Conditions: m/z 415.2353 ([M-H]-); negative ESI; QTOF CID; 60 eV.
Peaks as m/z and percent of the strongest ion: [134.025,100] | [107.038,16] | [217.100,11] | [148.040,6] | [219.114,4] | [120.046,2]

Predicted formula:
C22H32N4O4
Give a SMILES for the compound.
CC(C)NC(=O)N1CCCC(C(=O)Nc2cccc(OCC(=O)N3CCCC3)c2)C1
